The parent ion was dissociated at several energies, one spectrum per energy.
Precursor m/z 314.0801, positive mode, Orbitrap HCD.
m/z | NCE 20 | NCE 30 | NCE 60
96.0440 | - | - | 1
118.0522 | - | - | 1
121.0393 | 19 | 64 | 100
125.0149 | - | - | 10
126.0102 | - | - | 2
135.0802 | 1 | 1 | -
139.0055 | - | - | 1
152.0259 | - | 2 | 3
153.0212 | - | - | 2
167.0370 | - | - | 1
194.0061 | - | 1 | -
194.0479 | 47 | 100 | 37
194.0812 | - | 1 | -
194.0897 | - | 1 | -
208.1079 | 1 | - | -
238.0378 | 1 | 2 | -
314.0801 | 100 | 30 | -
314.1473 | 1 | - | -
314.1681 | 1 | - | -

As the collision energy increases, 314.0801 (C15H13ClN5O+) gives way to 121.0393 (C6H5N2O+) as the dominant ion.
{"adduct": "[M+H]+", "fragments": "194.0479 C9H9ClN3+; 121.0393 C6H5N2O+", "formula": "C15H12ClN5O", "smiles": "Cc1nc(C(=O)Nc2cccnc2)nn1-c1cccc(Cl)c1"}
